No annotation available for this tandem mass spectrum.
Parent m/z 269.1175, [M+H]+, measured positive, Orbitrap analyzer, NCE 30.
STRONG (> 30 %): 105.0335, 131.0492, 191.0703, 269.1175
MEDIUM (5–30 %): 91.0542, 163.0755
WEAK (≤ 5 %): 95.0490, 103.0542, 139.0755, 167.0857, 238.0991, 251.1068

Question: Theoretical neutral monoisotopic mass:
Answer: 268.1099
Question: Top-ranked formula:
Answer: C17H16O3
Question: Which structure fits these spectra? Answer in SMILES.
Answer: COc1ccc(C=CC(=O)c2ccccc2)cc1OC
Question: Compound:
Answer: 3,4-Dimethoxychalcone
